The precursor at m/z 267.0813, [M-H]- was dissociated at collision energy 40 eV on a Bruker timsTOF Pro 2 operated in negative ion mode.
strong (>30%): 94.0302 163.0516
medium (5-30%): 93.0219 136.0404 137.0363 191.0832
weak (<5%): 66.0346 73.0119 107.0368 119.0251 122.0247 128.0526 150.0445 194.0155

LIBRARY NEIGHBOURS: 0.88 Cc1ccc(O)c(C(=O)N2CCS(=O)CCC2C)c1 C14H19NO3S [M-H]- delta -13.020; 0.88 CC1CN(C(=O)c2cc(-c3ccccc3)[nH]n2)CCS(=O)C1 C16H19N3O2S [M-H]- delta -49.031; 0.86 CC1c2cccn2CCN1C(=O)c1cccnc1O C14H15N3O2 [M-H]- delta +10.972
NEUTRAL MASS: 268.0882
FORMULA: C12H16N2O3S
FRAGMENTS: 191.0832 C10H11N2O2-; 163.0516 C8H7N2O2-; 94.0302 C5H4NO-
SMILES: CC1CN(C(=O)c2ncccc2O)CCS(=O)C1
